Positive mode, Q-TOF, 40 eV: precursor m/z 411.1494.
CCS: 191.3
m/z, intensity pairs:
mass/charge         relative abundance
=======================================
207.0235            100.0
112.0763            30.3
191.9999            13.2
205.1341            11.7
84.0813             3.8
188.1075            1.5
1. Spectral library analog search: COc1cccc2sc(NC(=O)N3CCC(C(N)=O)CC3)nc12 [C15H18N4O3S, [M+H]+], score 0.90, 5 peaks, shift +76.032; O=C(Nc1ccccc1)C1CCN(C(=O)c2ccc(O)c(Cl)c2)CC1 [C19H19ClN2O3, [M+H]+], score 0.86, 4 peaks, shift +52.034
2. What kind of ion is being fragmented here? [M+H]+
3. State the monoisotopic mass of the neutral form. 410.1413
4. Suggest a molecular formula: C21H22N4O3S
5. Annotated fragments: 205.1341 C12H17N2O+, 191.9999 C8H4N2O2S+, 112.0763 C6H10NO+
6. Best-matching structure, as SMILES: COc1cccc2sc(NC(=O)N3CCC(C(=O)Nc4ccccc4)CC3)nc12
